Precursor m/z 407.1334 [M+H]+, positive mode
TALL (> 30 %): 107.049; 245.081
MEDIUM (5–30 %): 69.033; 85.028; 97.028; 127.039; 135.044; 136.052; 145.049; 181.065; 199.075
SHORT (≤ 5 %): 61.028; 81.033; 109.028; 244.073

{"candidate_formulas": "C20H22O9 (-0.6 ppm), C16H33Cl2O3PS (-0.9 ppm), C15H22F4O8 (+2.6 ppm), C21H26O4S2 (-2.8 ppm); 90 CHNOPSFCl formulas within 5 ppm", "formula": "C20H22O9", "precursor_ion": "C20H23O9+", "np_class": "Shikimates and Phenylpropanoids > Stilbenoids", "smiles": "OCC1OC(Oc2cc(O)cc(C=Cc3ccc(O)c(O)c3)c2)C(O)C(O)C1O", "name": "Astringin", "main_genus": "Picea", "instrument": "Orbitrap ID-X", "collision_energy": "merged NCE 15/20/60"}
